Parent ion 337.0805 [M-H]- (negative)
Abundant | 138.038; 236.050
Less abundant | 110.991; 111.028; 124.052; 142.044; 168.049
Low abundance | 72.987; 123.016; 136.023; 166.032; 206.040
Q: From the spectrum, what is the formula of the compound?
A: C14H18N4O2S2
Q: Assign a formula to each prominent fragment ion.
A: 236.050 C10H10N3O2S-, 168.049 C8H10NOS-, 138.038 C7H8NS-
Q: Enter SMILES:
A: CCCc1nnc(NC(=O)N2CCOC(c3ccsc3)C2)s1
Q: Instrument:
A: Bruker timsTOF Pro 2
Q: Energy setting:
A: 40 eV
Q: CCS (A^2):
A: 186.5
